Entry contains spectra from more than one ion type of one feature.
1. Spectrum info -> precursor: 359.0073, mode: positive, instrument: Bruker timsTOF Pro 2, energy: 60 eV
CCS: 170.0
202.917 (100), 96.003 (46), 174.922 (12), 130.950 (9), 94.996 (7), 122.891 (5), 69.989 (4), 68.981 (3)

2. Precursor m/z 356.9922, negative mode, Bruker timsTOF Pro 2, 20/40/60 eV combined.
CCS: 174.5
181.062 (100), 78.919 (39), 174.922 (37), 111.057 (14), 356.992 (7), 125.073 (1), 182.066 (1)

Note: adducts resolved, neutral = 358.0000 from 359.0073 as [M+H]+; 357.9995 from 356.9922 as [M-H]-.
- Give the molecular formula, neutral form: C13H15BrN2O3S
- What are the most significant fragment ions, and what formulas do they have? from the [M+H]+ precursor, 202.917 C6H4BrOS+, 174.922 C5H4BrS+, 96.003 C5H4S+, 94.996 C5H3S+
- Please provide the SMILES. Cc1csc(C(=O)NC2CC(=O)N(C(C)C)C2=O)c1Br
